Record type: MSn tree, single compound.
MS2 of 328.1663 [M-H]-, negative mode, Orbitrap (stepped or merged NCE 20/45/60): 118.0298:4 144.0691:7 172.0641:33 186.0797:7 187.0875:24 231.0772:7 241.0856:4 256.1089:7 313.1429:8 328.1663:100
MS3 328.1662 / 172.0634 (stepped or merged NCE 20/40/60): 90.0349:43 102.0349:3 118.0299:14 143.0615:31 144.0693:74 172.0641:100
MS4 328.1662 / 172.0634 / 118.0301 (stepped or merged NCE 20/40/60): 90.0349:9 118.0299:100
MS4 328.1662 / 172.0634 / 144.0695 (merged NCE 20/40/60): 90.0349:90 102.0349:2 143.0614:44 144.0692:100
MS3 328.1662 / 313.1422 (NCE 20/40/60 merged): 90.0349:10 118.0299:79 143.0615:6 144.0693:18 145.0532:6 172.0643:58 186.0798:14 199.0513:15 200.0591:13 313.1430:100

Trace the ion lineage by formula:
C18H22N3O3-, minus C8H14NO2 gives C10H8N2O-, minus CO gives C9H8N2-
C18H22N3O3-, minus CH3 gives C17H19N3O3-
formula	C18H23N3O3
smiles	C1COCC(C)(C)N1C(=O)c1nc(-c2cccc(OC)c2)[nH]c1C
name	4-[2-(3-methoxyphenyl)-5-methyl-1H-imidazole-4-carbonyl]-3,3-dimethylmorpholine
